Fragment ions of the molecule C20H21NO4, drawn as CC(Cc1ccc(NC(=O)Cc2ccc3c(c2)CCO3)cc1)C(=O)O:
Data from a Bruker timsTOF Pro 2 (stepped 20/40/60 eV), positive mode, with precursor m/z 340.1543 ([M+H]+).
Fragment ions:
106.0657 | 100;
133.0653 | 84;
266.1180 | 71;
340.1544 | 25;
134.0968 | 20;
322.1442 | 16;
294.1492 | 16;
105.0704 | 9;
77.0392 | 7;
79.0548 | 6;
103.0547 | 4;
180.1022 | 3;
119.0732 | 3;
131.0497 | 2;
162.0917 | 2
